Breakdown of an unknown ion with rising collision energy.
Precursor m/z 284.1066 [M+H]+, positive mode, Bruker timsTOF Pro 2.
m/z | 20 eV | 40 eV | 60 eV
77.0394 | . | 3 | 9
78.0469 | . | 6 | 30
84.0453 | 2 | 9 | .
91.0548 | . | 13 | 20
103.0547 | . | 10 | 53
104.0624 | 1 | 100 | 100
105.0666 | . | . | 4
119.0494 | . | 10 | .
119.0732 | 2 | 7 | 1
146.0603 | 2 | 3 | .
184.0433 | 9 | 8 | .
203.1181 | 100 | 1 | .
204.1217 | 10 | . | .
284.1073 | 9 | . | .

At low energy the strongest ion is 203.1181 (C12H15N2O+), but at high energy 104.0624 (C8H8+) outgrows it.
Question: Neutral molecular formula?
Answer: C12H17N3O3S
Question: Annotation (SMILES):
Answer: NS(=O)(=O)Cc1ccc(CNC(=O)N2CCC2)cc1
